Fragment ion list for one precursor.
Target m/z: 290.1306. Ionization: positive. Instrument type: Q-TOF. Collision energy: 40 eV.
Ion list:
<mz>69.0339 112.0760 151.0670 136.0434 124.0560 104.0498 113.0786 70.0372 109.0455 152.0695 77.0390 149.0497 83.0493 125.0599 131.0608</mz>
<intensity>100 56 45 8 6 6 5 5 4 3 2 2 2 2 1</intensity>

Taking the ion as [M+H]+, the neutral mass is 290.1306 - 1.0073 = 289.1233 Da.
Taking C15H16FN3O2 from the 25 candidates at 10 ppm (+2.3 ppm error, RDBE 9).
Given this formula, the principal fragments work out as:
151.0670 C8H8FN2+, loss of C7H9NO2
136.0434 C7H5FN2+, loss of C8H12NO2
112.0760 C6H10NO+, loss of C9H7FN2O
109.0455 C7H6F+, loss of C8H11N3O2; fluorobenzyl
69.0339 C4H5O+, loss of C11H12FN3O
Candidate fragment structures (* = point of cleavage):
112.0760 *C1CC(C)CC(=O)N1
109.0455 *c1ccc(C)cc1F
69.0339 *C(=O)CC(*)C
Pretty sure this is (4S,6S)-6-[3-(2-fluoro-4-methylphenyl)-1,2,4-oxadiazol-5-yl]-4-methylpiperidin-2-one, C15H16FN3O2, SMILES Cc1ccc(-c2noc(C3CC(C)CC(=O)N3)n2)c(F)c1.
Similar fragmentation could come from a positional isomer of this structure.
